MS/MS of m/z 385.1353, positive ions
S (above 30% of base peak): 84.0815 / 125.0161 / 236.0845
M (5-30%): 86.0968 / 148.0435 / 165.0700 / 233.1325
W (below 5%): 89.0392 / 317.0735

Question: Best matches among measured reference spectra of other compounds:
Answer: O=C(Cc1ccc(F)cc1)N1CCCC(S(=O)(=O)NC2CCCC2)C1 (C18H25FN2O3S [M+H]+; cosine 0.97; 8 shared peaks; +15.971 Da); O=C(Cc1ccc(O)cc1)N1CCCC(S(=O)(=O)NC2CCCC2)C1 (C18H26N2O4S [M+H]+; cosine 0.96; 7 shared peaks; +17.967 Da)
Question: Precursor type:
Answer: [M+H]+
Question: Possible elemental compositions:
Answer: C18H25ClN2O3S (+1.5 ppm), C17H22F2N4S2 (+6.8 ppm), C14H21N6O5P (-8.0 ppm), C14H27Cl2N4O2P (+8.2 ppm); 134 CHNOPSFCl formulas within 10 ppm
Question: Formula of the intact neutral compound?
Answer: C18H25ClN2O3S
Question: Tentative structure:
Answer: C(=O)(Cc1ccccc1Cl)N1CCCC(S(=O)(=O)NC2CCCC2)C1
Question: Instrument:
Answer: Bruker timsTOF Pro 2
Question: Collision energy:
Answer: 40 eV
Question: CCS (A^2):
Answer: 188.3
